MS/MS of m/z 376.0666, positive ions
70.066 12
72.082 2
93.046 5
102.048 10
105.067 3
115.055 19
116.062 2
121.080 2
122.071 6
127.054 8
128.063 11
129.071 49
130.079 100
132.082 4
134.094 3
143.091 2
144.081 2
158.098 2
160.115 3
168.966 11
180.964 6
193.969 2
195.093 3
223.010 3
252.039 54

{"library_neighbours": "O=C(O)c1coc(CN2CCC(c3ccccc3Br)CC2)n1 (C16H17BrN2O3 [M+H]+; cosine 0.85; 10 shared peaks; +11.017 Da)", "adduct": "[M+H]+", "formula": "C17H18BrN3O2", "precursor_ion": "C17H19BrN3O2+", "fragments": "252.039 C12H15BrN+; 168.966 C7H6Br+; 130.079 C10H10+; 129.071 C10H9+; 128.063 C10H8+; 115.055 C9H7+; 102.048 C8H6+; 70.066 C4H8N+", "rdbe": "10", "smiles": "O=C(O)c1cnc(CN2CCC(c3ccccc3Br)CC2)cn1", "instrument": "Bruker timsTOF Pro 2", "collision_energy": "60 eV", "ccs": "186.7"}
